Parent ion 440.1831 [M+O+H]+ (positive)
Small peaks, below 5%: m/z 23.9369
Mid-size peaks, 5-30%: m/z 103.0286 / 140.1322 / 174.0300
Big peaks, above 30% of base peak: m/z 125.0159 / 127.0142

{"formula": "C23H26ClN5O", "diagnostic_ions": "125.0159 = chlorobenzyl", "groups": "amide; tertiary amine; benzene ring; pyridine; piperazine; aryl chloride", "smiles": "C(C(C)C)C1CN(Cc2ccc(Cl)cc2)CCN1C(=O)c1cnc2nccnc2c1", "instrument": "Bruker timsTOF Pro 2", "collision_energy": "60 eV", "ccs": "213.2"}
